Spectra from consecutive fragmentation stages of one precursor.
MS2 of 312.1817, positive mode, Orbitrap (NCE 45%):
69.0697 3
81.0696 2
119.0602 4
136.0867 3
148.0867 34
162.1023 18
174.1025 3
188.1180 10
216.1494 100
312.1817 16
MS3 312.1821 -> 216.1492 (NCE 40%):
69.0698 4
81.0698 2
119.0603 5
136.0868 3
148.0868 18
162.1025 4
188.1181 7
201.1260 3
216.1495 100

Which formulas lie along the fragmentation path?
C17H22N5O+ -(C4H4N2O)-> C13H18N3+
Question: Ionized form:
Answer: [M+H]+
Question: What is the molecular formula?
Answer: C17H21N5O
Question: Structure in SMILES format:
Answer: c1cnc(OCC2CCN(c3ccnc(C4CC4)n3)CC2)cn1
Question: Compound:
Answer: 2-cyclopropyl-4-{4-[(pyrazin-2-yloxy)methyl]piperidin-1-yl}pyrimidine
